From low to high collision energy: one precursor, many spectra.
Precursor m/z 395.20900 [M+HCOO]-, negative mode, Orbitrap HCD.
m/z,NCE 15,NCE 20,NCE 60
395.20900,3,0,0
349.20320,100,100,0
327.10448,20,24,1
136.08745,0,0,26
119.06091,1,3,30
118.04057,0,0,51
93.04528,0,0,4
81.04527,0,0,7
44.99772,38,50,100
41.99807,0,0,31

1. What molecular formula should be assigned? C21H26N4O
2. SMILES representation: c1ccc2c(c1)CC1CCC(C2)C1NC(=O)NC1CCc2nc[nH]c2C1
